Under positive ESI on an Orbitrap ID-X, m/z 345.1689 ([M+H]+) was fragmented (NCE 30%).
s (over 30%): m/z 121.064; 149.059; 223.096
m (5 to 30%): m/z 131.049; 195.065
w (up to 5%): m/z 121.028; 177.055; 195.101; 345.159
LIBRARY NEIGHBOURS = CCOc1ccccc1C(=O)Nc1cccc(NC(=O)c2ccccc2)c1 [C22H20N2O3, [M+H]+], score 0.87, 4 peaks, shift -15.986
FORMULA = C20H24O5
RDBE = 9
SMILES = CCOc1cc(C(=O)c2ccccc2OCC)c(OCC)cc1OC
